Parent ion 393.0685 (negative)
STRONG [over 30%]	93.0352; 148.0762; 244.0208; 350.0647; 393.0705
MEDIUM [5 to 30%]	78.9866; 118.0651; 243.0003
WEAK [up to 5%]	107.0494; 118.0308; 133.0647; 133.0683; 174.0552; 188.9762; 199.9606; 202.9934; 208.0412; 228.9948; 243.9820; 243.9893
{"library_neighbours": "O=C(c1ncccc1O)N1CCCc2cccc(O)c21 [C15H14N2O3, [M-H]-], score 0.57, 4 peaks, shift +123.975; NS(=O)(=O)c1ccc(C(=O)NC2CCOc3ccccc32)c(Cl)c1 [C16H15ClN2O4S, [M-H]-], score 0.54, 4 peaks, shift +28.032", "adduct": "[M-H]-", "candidate_formulas": "C18H19ClN2O4S (+0.9 ppm), C12H22F3N2O3PS2 (-1.0 ppm), C13H22ClF3N2O2S2 (-1.4 ppm), C14H19ClN2O9 (-5.4 ppm), C17H22ClF2O2PS (+5.8 ppm); 213 CHNOPSFCl formulas within 10 ppm", "formula": "C18H19ClN2O4S", "precursor_ion": "C18H18ClN2O4S-", "smiles": "CC1Oc2ccccc2C1NC(=O)NCc1ccc(S(C)(=O)=O)c(Cl)c1", "instrument": "Bruker timsTOF Pro 2", "collision_energy": "stepped 20/40/60 eV", "ccs": "193.9"}
